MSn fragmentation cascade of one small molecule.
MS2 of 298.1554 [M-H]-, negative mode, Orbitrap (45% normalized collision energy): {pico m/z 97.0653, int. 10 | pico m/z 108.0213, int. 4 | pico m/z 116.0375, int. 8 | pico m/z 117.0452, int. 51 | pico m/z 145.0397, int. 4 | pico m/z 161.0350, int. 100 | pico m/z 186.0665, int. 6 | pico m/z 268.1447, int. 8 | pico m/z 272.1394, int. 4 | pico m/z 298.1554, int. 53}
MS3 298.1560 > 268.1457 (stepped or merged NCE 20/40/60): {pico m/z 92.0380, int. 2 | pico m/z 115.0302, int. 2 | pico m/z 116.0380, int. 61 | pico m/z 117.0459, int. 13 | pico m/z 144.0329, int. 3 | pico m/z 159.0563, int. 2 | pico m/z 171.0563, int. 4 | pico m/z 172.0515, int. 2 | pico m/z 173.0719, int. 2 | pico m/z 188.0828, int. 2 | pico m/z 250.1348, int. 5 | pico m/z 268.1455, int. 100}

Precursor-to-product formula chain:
C17H20N3O2- -(CH2O)-> C16H18N3O-
1. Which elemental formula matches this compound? C17H21N3O2
2. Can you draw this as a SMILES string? O=C(c1cccc2[nH]cnc12)N1CCOCC2(CCCC2)C1
